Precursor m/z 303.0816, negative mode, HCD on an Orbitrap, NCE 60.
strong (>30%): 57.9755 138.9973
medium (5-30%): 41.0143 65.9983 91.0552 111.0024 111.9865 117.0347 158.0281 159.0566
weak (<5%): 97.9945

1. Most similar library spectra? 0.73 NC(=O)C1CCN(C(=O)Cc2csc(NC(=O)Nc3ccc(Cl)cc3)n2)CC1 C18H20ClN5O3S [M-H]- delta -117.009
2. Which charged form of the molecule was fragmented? [M-H]-
3. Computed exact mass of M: 304.0882
4. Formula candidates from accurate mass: C13H10F2N6O (+1.5 ppm), C15H16N2O3S (+2.3 ppm), C20H13FO2 (-3.6 ppm), C13H18FO5P (+4.2 ppm), C12H20ClF3OS (+4.4 ppm); 29 CHNOPSFCl formulas within 5 ppm
5. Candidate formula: C15H16N2O3S
6. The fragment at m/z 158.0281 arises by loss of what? C9H7NO
7. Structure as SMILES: CCOC(=O)Cc1csc(NC(=O)Cc2ccccc2)n1
